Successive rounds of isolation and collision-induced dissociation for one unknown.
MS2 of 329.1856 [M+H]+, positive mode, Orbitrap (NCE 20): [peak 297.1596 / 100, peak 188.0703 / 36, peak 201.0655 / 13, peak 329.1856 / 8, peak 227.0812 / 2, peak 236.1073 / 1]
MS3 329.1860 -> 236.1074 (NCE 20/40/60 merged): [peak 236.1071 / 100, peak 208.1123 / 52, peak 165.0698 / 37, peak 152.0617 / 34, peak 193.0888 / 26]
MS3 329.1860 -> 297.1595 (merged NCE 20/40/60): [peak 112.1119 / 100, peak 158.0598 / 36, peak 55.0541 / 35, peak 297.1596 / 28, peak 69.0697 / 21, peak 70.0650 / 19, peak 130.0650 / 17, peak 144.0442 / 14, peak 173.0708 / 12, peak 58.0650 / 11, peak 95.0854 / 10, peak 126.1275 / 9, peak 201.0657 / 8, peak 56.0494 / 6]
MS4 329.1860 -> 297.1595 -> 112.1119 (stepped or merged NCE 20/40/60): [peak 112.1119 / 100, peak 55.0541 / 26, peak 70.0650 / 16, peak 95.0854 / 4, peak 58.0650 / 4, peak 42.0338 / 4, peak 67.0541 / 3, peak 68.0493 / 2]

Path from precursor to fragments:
C19H25N2O3+ -(C3H11NO2)-> C16H14NO+
C19H25N2O3+ -(CH4O)-> C18H21N2O2+ -(C11H7NO2)-> C7H14N+
Which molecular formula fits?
C19H24N2O3
Deduced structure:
COC(=O)c1cn(CC(=O)N2C(C)CCCC2C)c2ccccc12
